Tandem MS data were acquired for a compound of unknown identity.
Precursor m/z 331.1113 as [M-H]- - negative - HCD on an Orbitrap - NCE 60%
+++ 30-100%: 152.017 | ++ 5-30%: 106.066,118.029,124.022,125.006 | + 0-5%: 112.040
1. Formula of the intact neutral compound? C17H20N2O3S
2. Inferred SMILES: CCOC(=O)c1c(NC(=O)Nc2ccccc2C)sc(C)c1C
